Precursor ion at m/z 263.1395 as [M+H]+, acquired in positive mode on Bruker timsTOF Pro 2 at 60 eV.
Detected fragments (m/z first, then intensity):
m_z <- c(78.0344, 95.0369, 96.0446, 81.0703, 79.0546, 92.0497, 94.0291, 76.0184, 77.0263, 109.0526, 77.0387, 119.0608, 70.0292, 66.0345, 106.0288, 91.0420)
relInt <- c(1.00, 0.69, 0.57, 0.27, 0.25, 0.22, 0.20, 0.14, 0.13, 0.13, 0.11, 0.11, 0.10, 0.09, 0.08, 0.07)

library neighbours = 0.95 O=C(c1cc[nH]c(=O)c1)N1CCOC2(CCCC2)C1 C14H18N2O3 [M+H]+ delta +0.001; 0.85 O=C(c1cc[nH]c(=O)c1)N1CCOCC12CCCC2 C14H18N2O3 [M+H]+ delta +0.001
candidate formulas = C14H18N2O3 (+1.8 ppm), C11H19FN2O4 (-2.5 ppm), C12H20F2N2S (+2.7 ppm), C9H19ClN6O (+5.1 ppm), C8H19N6O2P (+5.8 ppm); 13 CHNOPSFCl formulas within 10 ppm
formula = C14H18N2O3
smiles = O=C(c1cc[nH]c(=O)c1)N1CCOC2CCCCC21
name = 4-(octahydro-2H-1,4-benzoxazine-4-carbonyl)-1,2-dihydropyridin-2-one
